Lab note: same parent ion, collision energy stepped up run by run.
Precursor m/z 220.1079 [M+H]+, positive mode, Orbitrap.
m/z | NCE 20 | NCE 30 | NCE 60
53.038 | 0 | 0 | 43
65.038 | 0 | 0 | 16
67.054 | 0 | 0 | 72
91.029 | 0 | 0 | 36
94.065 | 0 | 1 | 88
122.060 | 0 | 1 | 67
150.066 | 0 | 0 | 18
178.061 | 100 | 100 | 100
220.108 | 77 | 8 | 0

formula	C11H13N3O2
smiles	Cc1cc(C(=O)O)c2cnn(C(C)C)c2n1
